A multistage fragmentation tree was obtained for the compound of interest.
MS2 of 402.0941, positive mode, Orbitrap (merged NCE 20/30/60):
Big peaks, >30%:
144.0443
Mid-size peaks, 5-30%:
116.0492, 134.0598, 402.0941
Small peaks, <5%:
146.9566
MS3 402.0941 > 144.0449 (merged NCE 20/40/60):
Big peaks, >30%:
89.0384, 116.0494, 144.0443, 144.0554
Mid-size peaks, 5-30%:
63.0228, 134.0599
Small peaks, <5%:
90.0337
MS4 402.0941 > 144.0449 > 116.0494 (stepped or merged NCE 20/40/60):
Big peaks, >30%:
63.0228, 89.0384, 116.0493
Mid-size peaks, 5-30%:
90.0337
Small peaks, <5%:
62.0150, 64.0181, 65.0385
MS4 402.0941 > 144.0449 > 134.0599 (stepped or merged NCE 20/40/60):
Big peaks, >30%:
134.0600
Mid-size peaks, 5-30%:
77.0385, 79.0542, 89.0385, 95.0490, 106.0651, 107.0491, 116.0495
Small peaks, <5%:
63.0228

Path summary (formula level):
C19H20N3O3S2+ -(C10H14N2O2S2)-> C9H6NO+ -(CO)-> C8H6N+
- Adduct: [M+H]+
- Elemental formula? C19H19N3O3S2
- Any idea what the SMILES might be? c1(C(=O)N2CC3CC2CC3NS(=O)(=O)c2cccs2)ccc2cc[nH]c2c1
